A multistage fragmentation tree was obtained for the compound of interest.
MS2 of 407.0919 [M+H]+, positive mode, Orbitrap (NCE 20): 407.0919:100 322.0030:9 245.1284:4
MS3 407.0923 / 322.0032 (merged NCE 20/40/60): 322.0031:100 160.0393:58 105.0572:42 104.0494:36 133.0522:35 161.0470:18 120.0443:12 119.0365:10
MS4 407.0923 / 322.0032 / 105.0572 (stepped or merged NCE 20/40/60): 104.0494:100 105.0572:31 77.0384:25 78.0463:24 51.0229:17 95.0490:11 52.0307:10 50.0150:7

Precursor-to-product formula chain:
C20H21Cl2N2O3+, minus C5H11N gives C15H10Cl2NO3+, minus C8H3Cl2O3 gives C7H7N+
Q: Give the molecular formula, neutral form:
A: C20H20Cl2N2O3
Q: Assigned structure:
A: O=C(COc1ccc(Cl)cc1Cl)Nc1ccc(C(=O)N2CCCCC2)cc1
